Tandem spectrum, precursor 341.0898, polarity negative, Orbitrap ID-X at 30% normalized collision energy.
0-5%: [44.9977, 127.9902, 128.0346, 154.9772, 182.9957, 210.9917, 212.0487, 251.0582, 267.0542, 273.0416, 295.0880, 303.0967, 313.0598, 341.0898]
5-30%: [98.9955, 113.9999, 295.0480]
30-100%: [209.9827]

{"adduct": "[M-H]-", "formula": "C15H19ClN2O5", "fragments": "295.0480 C13H12ClN2O4-, 209.9827 C8H3ClN2O3-, 128.0346 C5H6NO3-, 127.9902 C5H3ClNO-", "smiles": "CCOC(=O)CNC(=O)c1cnc(OC2CCOCC2)c(Cl)c1"}
